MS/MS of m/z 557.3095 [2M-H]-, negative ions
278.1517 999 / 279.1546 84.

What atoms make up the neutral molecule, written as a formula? C14H21N3O3
MS2 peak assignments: 278.1517 C14H20N3O3-
Instrument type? Bruker timsTOF Pro 2
CE: 20 eV
Collision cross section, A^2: 234.7
